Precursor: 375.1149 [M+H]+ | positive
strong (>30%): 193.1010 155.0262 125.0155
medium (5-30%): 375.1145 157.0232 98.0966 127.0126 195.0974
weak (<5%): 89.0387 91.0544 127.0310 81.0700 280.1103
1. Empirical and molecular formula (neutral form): C16H23ClN2O4S
2. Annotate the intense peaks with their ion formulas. 155.0262 C8H8ClO+, 125.0155 C7H6Cl+, 98.0966 C6H12N+
3. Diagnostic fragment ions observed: 125.0155 = chlorobenzyl; 91.0544 = benzyl/tropylium
4. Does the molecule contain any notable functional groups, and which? amide; methoxy; sulfonamide; benzene ring; piperidine; aryl chloride
5. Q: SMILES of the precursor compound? COc1ccc(Cl)cc1CC(=O)N1CCCCC1CNS(C)(=O)=O
6. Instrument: Bruker timsTOF Pro 2
7. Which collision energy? 20/40/60 eV combined
8. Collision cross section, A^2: 181.1
